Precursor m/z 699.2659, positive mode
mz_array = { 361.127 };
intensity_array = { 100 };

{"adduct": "[2M+Na]+", "formula": "C18H18N4O3", "rdbe": "12", "instrument": "Bruker timsTOF Pro 2", "collision_energy": "40 eV", "ccs": "237.9"}
